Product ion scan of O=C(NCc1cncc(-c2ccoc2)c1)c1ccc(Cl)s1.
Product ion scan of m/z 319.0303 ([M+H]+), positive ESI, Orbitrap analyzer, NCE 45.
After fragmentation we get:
strong | 144.951 [C5H2ClOS+] 158.060 [C10H8NO+] 319.030 [C15H12ClN2O2S+]
medium | 103.054 130.065 [C9H8N+] 173.071 [C10H9N2O+] 176.071 201.066 [C11H9N2O2+] 301.019 [C15H10ClN2OS+]
weak | 146.060 [C9H8NO+] 159.068 174.079 [C10H10N2O+] 180.984 265.043 [C15H9N2OS+] 266.051 [C15H10N2OS+]
